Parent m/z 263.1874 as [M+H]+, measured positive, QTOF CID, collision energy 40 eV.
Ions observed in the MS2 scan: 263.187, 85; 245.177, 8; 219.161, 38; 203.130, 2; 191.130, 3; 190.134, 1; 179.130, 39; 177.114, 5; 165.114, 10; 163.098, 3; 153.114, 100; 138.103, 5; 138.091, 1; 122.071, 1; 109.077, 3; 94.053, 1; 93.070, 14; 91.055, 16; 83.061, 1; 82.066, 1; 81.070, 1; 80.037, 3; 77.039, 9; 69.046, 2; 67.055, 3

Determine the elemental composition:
C14H22N4O
Translate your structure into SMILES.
CCc1nnc(N2C3CCC2CC(O)C3)nc1CC
